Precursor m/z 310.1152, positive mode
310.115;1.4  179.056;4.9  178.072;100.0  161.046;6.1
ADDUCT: [M+H]+
NEUTRAL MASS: 309.1073
FORMULA: C12H15N5O5
FRAGMENTS: 178.072 C7H8N5O+, 161.046 C7H5N4O+
NEUTRAL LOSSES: C5H8O4 (an anhydropentose) to 178.072
NP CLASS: Carbohydrates; Nucleosides
GROUPS: amide; alcohol; pyrimidine
SMILES: NC(=O)c1cn(C2OC(CO)C(O)C2O)c2ncnc(N)c12
NAME: sangivamycin
REPORTED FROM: Streptomyces sparsogenes
INSTRUMENT: Orbitrap ID-X
COLLISION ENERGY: NCE 30
